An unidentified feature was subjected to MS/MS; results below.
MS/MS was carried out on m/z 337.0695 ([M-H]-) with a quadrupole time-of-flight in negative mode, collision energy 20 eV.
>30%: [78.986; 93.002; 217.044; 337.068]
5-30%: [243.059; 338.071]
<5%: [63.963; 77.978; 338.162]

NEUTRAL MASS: 338.0759
PRECURSOR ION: C15H17N2O3S2-
FRAGMENTS: 217.044 C11H9N2OS-, 93.002 C2H5O2S-, 78.986 CH3O2S-
FORMULA: C15H18N2O3S2
RDBE: 8
GROUPS: amide; sulfone; benzene ring; thiazole
SMILES: Cc1nc(-c2cccc(C(=O)NC(C)CS(C)(=O)=O)c2)cs1
